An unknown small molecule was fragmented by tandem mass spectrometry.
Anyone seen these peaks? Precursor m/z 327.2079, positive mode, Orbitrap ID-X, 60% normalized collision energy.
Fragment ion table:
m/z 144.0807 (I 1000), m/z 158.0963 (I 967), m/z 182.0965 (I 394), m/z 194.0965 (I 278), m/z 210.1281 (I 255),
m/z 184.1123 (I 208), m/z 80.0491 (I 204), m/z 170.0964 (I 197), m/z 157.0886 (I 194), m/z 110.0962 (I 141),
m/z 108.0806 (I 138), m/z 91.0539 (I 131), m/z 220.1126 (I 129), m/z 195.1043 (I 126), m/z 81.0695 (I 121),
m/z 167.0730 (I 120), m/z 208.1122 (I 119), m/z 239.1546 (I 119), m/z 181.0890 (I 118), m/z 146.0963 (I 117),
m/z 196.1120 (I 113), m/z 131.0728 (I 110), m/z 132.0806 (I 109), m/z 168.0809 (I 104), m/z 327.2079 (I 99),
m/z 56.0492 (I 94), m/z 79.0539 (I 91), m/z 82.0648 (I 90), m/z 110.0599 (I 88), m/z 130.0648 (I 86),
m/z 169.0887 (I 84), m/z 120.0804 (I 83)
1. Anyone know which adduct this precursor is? [M+H]+
2. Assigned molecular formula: C20H26N2O2
3. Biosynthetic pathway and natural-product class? Alkaloids > Tryptophan alkaloids
4. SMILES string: CCC1C2CC3C4N(C)c5ccccc5C45CC(C2C5O)N3C1O
5. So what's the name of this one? (+)-Ajmaline
6. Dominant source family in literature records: Apocynaceae
